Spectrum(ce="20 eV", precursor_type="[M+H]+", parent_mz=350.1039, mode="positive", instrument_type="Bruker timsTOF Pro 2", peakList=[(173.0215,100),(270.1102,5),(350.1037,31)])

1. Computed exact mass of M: 349.0959
2. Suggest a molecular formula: C15H18F3NO3S
3. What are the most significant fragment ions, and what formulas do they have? 270.1102 C14H15F3NO+; 173.0215 C8H4F3O+
4. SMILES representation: CC(CS(C)(=O)=O)N(C(=O)c1ccc(C(F)(F)F)cc1)C1CC1
